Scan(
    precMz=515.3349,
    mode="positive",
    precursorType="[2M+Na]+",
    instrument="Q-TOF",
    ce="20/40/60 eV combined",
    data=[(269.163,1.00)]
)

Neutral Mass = 246.1732
Formula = C15H22N2O
